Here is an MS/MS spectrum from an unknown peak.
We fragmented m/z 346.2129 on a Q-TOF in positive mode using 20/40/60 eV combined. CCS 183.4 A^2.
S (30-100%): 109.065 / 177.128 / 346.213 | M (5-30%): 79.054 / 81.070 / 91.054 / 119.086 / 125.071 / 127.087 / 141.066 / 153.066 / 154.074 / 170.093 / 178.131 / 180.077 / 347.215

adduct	[M+H]+
neutral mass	345.2052
precursor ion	C19H28N3O3+
fragments	177.128 C12H17O+; 170.093 C7H12N3O2+; 141.066 C6H9N2O2+; 125.071 C6H9N2O+; 109.065 C7H9O+
formula	C19H27N3O3
rdbe	8
groups	tertiary amine, furan, pyrimidine
smiles	c1c(CN2CCCCCC2c2ccc(CC)o2)n(C)c(=O)n(C)c1=O
